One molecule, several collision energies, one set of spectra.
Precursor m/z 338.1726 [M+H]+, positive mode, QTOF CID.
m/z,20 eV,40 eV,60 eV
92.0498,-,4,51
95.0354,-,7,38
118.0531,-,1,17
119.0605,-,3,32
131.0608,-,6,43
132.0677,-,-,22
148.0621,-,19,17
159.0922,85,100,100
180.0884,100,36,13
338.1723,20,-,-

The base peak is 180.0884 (C7H10N5O+) when the collision energy is low and 159.0922 (C10H11N2+) when it is high.
Can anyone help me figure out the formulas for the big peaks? 180.0884 C7H10N5O+, 159.0922 C10H11N2+, 148.0621 C6H6N5+, 132.0677 C8H8N2+, 131.0608 C8H7N2+, 119.0605 C7H7N2+, 118.0531 C7H6N2+
Which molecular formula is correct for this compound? C17H19N7O
Give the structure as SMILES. CCC(Nc1cc(COC)nc2ncnn12)c1nc2ccccc2[nH]1
